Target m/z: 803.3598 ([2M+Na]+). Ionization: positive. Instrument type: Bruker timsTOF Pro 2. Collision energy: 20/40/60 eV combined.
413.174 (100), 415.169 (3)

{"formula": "C18H26N6O2S"}
